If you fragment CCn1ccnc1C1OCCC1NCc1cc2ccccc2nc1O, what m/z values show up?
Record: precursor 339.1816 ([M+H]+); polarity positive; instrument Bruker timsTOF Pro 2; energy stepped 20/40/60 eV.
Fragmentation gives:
MAJOR (30-100%): 158.061 [C10H8NO+]; 339.182 [C19H23N4O2+]; 130.066 [C9H8N+] | MODERATE (5-30%): 321.172 [C19H21N4O+]; 162.103 [C9H12N3+]; 164.119 [C9H14N3+]; 165.103 [C9H13N2O+]; 182.130 [C9H16N3O+]; 109.077 [C6H9N2+]; 103.055; 137.108 [C8H13N2+]; 137.072 [C7H9N2O+]; 243.113 [C14H15N2O2+]; 128.050 [C9H6N+]; 309.171 [C18H21N4O+]; 152.119 [C8H14N3+]
